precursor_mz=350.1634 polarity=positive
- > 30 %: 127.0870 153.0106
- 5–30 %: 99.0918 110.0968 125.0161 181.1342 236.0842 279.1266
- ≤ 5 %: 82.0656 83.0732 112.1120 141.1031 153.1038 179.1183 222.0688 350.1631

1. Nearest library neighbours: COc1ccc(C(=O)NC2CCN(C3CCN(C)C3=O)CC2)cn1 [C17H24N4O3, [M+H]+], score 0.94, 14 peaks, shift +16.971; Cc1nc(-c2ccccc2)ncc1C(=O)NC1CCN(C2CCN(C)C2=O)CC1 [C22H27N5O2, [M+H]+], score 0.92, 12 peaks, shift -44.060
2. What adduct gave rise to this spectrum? [M+H]+
3. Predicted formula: C18H24ClN3O2
4. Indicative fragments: 125.0161 = chlorobenzyl
5. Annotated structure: Cc1c(Cl)cccc1C(=O)NC1CCN(C2CCN(C)C2=O)CC1
6. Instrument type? Bruker timsTOF Pro 2
7. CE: 40 eV
8. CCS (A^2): 184.7
